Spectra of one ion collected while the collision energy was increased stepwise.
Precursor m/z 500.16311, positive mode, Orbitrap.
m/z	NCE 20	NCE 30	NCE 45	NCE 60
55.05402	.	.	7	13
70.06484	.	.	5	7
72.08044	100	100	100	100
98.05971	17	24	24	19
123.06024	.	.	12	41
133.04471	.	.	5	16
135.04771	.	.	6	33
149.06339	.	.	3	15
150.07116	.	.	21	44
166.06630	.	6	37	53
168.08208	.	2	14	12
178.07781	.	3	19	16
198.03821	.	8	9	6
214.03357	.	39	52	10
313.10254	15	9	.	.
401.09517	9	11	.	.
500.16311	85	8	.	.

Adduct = [M+H]+
Fragments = 214.03357 C9H9FNO2S+; 150.07116 C9H9FN+; 133.04471 C9H6F+; 123.06024 C8H8F+; 98.05971 C5H8NO+; 72.08044 C4H10N+; 55.05402 C4H7+
Formula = C23H25F4N3O3S
Name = PFI-2
Smiles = O=C(C(Cc1cccc(C(F)(F)F)c1)NS(=O)(=O)c1cc(F)c2c(c1)CCNC2)N1CCCC1
